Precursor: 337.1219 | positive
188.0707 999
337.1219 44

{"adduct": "[M+H]+", "neutral_mass": "336.1144", "candidate_formulas": "C16H26ClFS2 (-0.7 ppm), C16H20N2O4S (+0.7 ppm), C11H21ClN6O2S (+3.3 ppm), C10H23Cl2FN4O3 (+4.5 ppm), C21H17FO3 (-4.6 ppm); 43 CHNOPSFCl formulas within 5 ppm", "formula": "C16H20N2O4S", "rdbe": "8", "groups": "amide, lactam, sulfone, benzene ring, pyrrolidine", "smiles": "CC1(C)C(=O)Nc2ccc(C(=O)N3CCC(S(C)(=O)=O)C3)cc21", "instrument": "Orbitrap ID-X", "collision_energy": "20% (normalized)"}
